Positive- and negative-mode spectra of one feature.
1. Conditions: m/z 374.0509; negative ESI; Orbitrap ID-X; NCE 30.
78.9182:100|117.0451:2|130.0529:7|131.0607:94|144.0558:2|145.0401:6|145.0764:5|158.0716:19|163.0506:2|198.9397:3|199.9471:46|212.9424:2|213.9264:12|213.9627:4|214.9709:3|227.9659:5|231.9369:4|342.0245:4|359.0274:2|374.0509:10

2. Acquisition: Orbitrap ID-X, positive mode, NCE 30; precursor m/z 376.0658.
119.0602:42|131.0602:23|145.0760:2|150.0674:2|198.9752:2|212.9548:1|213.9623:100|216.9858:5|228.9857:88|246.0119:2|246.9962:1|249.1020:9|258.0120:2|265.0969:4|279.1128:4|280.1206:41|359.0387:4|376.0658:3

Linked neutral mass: 375.0582 from 374.0509 as [M-H]-; 375.0585 from 376.0658 as [M+H]+
{"formula": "C17H18BrN3O2", "fragments": "from the [M-H]- precursor, 227.9659 C8H7BrNO2-, 158.0716 C9H8N3-, 131.0607 C8H7N2-, 130.0529 C8H6N2-, 78.9182 Br-", "smiles": "COc1cc(Br)cc(CNCc2nc3ccccc3[nH]2)c1OC"}
